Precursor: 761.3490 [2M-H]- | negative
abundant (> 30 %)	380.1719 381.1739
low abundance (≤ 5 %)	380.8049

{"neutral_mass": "381.1776", "formula": "C18H22F3N5O", "instrument": "Bruker timsTOF Pro 2", "collision_energy": "stepped 20/40/60 eV", "ccs": "274.2"}
